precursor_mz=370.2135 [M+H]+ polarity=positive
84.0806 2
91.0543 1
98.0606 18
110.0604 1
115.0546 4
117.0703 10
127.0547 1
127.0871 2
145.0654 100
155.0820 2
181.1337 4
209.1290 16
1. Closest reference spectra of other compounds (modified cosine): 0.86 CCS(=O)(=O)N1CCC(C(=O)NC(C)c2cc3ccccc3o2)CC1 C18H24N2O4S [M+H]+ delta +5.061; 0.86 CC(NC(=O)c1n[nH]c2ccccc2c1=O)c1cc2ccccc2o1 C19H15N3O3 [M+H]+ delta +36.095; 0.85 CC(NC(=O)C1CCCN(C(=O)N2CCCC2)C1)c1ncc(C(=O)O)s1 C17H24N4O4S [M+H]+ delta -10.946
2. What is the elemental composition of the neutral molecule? C21H27N3O3
3. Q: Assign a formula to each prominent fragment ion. 209.1290 C11H17N2O2+, 181.1337 C10H17N2O+, 145.0654 C10H9O+, 117.0703 C9H9+, 115.0546 C9H7+, 98.0606 C5H8NO+
4. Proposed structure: CC(NC(=O)C1CCCN(C(=O)N2CCCC2)C1)c1cc2ccccc2o1
5. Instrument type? Bruker timsTOF Pro 2
6. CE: 40 eV
7. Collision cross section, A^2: 197.0
